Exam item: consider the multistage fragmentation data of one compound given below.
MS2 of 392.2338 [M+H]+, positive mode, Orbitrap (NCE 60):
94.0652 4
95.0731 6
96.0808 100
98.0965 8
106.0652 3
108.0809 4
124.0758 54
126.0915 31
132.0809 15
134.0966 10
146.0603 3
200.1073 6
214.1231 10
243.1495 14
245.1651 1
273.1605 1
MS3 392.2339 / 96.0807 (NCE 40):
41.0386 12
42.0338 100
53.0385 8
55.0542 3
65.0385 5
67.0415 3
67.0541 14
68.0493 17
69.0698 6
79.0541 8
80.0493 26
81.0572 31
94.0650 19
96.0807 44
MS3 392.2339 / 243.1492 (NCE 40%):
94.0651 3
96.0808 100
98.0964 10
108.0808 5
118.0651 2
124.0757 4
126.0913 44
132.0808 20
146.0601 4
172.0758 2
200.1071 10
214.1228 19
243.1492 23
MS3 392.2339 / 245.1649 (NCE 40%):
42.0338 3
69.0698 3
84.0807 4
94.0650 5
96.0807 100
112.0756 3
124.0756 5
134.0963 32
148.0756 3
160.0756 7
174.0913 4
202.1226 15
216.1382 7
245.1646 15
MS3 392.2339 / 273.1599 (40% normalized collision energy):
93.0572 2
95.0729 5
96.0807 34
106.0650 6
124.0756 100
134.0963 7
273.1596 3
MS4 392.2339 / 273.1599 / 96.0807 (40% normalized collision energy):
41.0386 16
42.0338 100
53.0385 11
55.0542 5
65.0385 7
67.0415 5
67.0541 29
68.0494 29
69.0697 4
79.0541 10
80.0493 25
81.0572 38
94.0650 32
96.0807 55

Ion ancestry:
C24H30N3O2+, minus C18H20N2O2 gives C6H10N+
C24H30N3O2+, minus C9H11NO gives C15H19N2O+
C24H30N3O2+, minus C9H9NO gives C15H21N2O+
C24H30N3O2+, minus C8H9N gives C16H21N2O2+, minus C10H11NO2 gives C6H10N+
Formula: C24H29N3O2
Smiles: Cc1cc(C)cc(NC(=O)CN2CCC(C(=O)N3CCc4ccccc43)CC2)c1
